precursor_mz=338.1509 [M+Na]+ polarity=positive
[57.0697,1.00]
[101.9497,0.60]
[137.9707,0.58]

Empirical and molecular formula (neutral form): C14H25N3O3S
Formula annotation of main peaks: 57.0697 C4H9+
Can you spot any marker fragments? 57.0697 = butyl cation
What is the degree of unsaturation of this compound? 4
Translate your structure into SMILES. CC(=O)NCCCNC(=O)C1CSCN1C(=O)C(C)(C)C
Instrument: Orbitrap ID-X
Which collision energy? 60% (normalized)
